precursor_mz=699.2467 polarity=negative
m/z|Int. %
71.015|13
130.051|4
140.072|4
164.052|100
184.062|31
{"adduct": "[2M-H]-", "formula": "C17H19FN2O5", "smiles": "C1COCC(C(=O)O)N1C(=O)CCN1C(=O)CCc2cc(F)ccc21", "instrument": "Bruker timsTOF Pro 2", "collision_energy": "60 eV", "ccs": "241.1"}
